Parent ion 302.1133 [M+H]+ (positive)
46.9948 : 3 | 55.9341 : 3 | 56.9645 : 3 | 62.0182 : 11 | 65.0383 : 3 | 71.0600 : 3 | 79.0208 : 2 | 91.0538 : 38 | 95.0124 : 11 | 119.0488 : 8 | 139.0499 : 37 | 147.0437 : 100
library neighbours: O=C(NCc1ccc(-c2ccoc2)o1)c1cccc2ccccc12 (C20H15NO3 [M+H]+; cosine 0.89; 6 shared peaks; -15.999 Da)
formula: C15H15N3O4
fragments: 147.0437 C9H7O2+, 139.0499 C6H7N2O2+, 119.0488 C8H7O+, 91.0538 C7H7+, 65.0383 C5H5+
instrument: Orbitrap ID-X
collision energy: NCE 60%
